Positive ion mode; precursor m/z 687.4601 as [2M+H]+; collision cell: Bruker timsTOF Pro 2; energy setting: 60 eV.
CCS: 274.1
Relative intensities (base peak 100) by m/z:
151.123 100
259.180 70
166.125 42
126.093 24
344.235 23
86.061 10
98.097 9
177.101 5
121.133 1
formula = C20H29N3O2
fragments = 344.235 C20H30N3O2+, 259.180 C16H23N2O+, 166.125 C10H16NO+, 151.123 C9H15N2+, 126.093 C7H12NO+
rdbe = 8
groups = amide; aniline nitrogen; benzene ring
smiles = c1(NC(=O)C2CCC(NC(=O)C3CC3)CC2)cccc(N(C)C)c1C
